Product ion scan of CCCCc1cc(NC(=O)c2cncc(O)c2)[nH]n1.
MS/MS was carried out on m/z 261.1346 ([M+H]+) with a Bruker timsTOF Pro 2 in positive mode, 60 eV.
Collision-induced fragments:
+++, above 30% of base peak: [94.029 [C5H4NO+]]
++, 5-30%: [76.018 [C5H2N+] 79.029 [C4H3N2+] 96.045 [C5H6NO+] 200.070]
+, below 5%: [80.037 [C4H4N2+] 84.057 [C3H6N3+] 110.035 [C4H4N3O+] 121.039 [C6H5N2O+] 122.025 [C6H4NO2+] 213.077 [C11H9N4O+]]
CCS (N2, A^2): 168.9
